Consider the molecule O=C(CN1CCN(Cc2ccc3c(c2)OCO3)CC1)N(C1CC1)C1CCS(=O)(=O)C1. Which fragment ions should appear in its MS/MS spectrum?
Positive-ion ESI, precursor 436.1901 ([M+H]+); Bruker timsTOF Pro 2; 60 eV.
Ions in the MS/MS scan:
77.0387 [9]  79.0545 [5]  105.0338 [5]  135.0443 [100]
